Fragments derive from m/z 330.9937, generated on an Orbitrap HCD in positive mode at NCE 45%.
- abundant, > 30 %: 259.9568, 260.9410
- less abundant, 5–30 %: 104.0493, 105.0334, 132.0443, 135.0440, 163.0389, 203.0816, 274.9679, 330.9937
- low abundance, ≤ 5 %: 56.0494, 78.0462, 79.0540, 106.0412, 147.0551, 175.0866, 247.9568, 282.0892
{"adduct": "[M+H]+", "formula": "C11H11IN2O2", "smiles": "c1cc(OC)c(I)cc1-c1nnc(CC)o1"}
